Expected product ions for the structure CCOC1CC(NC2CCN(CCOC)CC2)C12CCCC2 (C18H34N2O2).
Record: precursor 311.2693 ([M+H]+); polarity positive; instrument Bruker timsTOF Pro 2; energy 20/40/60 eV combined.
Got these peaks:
77.0388,34|79.0543,191|82.0647,25|84.0806,31|88.0756,122|91.0543,25|107.0860,81|110.0970,29|111.0918,35|114.0915,27|125.0960,43|142.1232,423|153.1280,29|156.1261,28|185.1654,79|196.1698,21|311.2697,1000
